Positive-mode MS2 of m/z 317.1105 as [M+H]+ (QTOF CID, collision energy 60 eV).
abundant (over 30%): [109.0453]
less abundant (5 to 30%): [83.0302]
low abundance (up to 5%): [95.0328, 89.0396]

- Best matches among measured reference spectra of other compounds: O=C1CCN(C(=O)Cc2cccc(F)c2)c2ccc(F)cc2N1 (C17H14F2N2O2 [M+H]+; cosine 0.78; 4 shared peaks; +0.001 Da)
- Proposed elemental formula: C17H14F2N2O2
- Single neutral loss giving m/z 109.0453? C10H9FN2O2
- What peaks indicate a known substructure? 109.0453 = fluorobenzyl
- Structure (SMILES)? O=C1CC(c2ccc(F)cc2)NC(=O)N1Cc1ccccc1F
- What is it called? 6-(4-fluorophenyl)-3-[(2-fluorophenyl)methyl]-1,3-diazinane-2,4-dione
